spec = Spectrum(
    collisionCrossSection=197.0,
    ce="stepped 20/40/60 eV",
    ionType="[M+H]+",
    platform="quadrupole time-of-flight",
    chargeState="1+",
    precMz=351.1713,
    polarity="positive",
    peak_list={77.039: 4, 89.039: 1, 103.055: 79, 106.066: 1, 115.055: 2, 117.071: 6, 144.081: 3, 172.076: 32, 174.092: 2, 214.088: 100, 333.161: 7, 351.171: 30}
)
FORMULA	C21H22N2O3
RDBE	12
SMILES	c1ccc(-c2oc(CCC(=O)Nc3ccc(COC)cc3)nc2C)cc1
